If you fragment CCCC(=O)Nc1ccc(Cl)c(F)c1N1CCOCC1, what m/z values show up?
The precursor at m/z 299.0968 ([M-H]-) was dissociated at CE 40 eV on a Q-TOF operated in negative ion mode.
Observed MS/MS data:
> 128.992;3
> 143.060;2
> 144.002;3
> 145.041;5
> 151.007;34
> 159.997;19
> 165.021;8
> 167.001;10
> 168.997;100
> 180.009;5
> 181.017;12
> 182.005;17
> 183.013;53
> 193.017;5
> 197.028;13
> 207.032;6
> 209.047;5
